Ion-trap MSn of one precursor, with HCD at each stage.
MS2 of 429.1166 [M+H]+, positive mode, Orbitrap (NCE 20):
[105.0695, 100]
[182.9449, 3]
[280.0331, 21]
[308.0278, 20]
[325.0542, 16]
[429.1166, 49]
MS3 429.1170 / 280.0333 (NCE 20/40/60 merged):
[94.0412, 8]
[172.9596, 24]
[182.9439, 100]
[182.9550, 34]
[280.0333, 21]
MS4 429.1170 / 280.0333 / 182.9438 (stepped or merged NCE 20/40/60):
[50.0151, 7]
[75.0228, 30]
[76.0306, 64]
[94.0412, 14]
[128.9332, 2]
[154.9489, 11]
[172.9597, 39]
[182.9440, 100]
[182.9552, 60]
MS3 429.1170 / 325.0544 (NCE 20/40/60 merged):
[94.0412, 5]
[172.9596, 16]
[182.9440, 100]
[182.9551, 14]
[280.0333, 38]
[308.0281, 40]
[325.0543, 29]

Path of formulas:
C22H26BrN2O2+, minus C9H11NO gives C13H15BrNO+, minus C6H11N gives C7H4BrO+
C22H26BrN2O2+, minus C8H8 gives C14H18BrN2O2+
Question: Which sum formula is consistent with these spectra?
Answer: C22H25BrN2O2
Question: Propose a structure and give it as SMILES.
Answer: C1CN(C(=O)c2cccc(Br)c2)CC(C)(C(=O)NCc2ccc(C)cc2)C1
Question: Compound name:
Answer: 1-(3-bromobenzoyl)-3-methyl-N-[(4-methylphenyl)methyl]piperidine-3-carboxamide
